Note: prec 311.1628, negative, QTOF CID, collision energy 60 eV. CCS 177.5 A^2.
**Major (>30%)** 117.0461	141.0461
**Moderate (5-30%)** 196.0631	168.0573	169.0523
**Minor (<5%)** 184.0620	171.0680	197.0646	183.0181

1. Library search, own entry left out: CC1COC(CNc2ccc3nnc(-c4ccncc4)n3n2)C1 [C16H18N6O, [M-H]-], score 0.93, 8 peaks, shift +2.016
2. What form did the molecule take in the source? [M-H]-
3. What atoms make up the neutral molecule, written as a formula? C16H20N6O
4. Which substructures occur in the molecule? alcohol, pyridine
5. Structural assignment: CC(C)CC(O)CNc1ccc2nnc(-c3ccncc3)n2n1
6. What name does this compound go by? 4-methyl-1-{[3-(pyridin-4-yl)-[1,2,4]triazolo[4,3-b]pyridazin-6-yl]amino}pentan-2-ol
